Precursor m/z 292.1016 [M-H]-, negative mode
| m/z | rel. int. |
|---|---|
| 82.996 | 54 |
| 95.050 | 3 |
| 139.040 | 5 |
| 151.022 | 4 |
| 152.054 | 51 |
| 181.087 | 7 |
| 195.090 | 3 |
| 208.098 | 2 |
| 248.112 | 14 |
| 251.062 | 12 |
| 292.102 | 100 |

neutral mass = 293.1086
formula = C15H19NO3S
neutral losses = CO2 (carbon dioxide) to 248.112
groups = carboxylic acid; amide; thiophene
smiles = N(CC=C)(Cc1cccs1)C(=O)C1CCC(C(=O)O)C1
instrument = Bruker timsTOF Pro 2
collision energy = 20/40/60 eV combined
ccs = 171.4
